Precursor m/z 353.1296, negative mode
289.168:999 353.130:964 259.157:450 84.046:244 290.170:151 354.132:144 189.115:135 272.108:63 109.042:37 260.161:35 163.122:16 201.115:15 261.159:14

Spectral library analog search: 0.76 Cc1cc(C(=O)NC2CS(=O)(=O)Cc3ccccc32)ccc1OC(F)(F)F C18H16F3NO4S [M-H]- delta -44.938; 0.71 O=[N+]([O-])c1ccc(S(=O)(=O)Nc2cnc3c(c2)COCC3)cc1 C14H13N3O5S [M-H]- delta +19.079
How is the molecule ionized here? [M-H]-
Give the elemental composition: C15H22N4O4S
In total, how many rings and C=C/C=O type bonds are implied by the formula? 7
Propose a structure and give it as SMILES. Cc1nn(C)c(C)c1C1OCCC1CNS(=O)(=O)Cc1ccon1
So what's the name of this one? 1-(1,2-oxazol-3-yl)-N-{[(2S,3R)-2-(1,3,5-trimethyl-1H-pyrazol-4-yl)oxolan-3-yl]methyl}methanesulfonamide
MS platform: Bruker timsTOF Pro 2
Collision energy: 20 eV
Collision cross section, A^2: 182.7
